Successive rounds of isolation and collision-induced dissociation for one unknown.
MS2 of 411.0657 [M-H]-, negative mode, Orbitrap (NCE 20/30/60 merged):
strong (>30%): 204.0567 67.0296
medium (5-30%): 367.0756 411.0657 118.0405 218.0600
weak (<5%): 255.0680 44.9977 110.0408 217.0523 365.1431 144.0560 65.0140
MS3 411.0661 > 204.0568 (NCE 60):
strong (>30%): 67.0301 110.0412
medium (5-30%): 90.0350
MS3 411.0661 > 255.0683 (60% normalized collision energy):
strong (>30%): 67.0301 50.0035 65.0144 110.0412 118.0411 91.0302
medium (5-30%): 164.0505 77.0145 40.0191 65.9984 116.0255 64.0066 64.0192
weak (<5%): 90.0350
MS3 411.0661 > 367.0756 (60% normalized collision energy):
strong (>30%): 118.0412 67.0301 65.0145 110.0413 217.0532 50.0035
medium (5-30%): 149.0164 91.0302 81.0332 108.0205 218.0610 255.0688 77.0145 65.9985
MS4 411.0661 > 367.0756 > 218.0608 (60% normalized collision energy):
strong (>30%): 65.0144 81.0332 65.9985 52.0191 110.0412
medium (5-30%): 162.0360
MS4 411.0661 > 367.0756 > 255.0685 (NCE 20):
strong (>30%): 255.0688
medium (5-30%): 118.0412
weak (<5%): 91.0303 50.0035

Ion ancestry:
C20H13ClFN4O3- -(C7H7ClFNO3)-> C13H6N3-
C20H13ClFN4O3- -(C7H5ClO2)-> C13H8FN4O-
C20H13ClFN4O3- -(CO2)-> C19H13ClFN4O- -(C6H5Cl)-> C13H8FN4O-
FORMULA	C20H14ClFN4O3
NAME	7-(4-CHLOROPHENYL)-3-[(4-FLUOROPHENYL)CARBAMOYL]-4H,7H-PYRAZOLO[1,5-A]PYRIMIDINE-5-CARBOXYLIC ACID
SMILES	O=C(O)C1=CC(c2ccc(Cl)cc2)n2ncc(C(=O)Nc3ccc(F)cc3)c2N1
